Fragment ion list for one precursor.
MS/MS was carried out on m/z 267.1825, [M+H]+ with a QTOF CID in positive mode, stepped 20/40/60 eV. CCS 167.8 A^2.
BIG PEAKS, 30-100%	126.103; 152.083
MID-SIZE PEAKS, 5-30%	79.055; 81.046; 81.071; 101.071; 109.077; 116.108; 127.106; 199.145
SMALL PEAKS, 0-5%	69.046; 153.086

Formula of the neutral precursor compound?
C13H22N4O2
SMILES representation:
CC(Cn1cccn1)NC(=O)NC1CCC(O)CC1
